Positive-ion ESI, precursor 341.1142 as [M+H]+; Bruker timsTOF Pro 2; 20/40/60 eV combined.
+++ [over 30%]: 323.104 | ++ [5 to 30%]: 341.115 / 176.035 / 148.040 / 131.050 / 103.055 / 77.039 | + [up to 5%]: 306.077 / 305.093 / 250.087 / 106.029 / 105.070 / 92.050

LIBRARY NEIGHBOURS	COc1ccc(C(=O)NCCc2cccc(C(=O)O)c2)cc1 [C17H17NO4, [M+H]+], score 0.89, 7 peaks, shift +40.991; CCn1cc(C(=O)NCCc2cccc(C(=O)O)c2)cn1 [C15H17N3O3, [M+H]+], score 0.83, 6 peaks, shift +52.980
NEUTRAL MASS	340.1059
FORMULA	C18H16N2O5
FRAGMENTS	323.104 C18H15N2O4+; 176.035 C9H6NO3+; 148.040 C8H6NO2+; 131.050 C9H7O+; 103.055 C8H7+; 77.039 C6H5+
SMILES	O=C1COc2ccc(C(=O)NCCc3cccc(C(=O)O)c3)cc2N1
